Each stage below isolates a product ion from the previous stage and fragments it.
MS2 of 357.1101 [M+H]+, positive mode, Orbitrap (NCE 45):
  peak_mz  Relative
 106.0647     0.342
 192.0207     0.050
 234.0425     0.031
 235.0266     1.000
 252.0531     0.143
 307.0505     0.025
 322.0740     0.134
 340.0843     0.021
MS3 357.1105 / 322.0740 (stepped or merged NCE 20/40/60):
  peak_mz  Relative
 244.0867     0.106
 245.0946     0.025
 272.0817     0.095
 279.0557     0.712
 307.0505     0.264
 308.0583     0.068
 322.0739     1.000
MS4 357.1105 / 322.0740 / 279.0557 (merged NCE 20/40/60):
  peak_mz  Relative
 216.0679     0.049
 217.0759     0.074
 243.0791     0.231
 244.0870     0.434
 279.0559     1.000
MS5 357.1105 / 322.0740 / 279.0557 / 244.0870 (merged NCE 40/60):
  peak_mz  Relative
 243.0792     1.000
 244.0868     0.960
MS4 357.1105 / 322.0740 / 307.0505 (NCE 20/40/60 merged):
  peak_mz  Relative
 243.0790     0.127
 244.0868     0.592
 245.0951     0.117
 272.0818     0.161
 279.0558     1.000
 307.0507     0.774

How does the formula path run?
C18H18ClN4O2+, minus H5NO gives C18H13ClN3O+, minus C2H3O gives C16H10ClN3+, minus Cl gives C16H10N3+
C18H18ClN4O2+, minus H5NO gives C18H13ClN3O+, minus CH3 gives C17H10ClN3O+
Molecular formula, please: C18H17ClN4O2. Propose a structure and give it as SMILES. COc1cc2c(NC(C)c3ccccn3)c(C(N)=O)cnc2cc1Cl.
